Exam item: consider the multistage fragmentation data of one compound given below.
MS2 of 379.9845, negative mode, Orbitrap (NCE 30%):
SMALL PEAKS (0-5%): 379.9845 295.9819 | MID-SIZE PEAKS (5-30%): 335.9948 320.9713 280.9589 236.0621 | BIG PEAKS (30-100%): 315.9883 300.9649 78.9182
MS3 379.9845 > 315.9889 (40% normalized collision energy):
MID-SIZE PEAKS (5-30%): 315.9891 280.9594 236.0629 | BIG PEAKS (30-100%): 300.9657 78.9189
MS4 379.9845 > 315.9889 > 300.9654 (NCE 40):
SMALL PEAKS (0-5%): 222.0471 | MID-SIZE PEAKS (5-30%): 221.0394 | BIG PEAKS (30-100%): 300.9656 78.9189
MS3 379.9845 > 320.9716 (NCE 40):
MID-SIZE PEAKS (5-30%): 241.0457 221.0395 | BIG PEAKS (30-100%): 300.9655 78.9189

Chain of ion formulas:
C15H9BrF2N3O2- -(CHFO2)-> C14H8BrFN3- -(CH3)-> C13H5BrFN3-
1. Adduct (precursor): [M-H]-
2. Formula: C15H10BrF2N3O2
3. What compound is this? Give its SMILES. Cn1cnc2c(F)c(Nc3ccc(Br)cc3F)c(C(=O)O)cc21
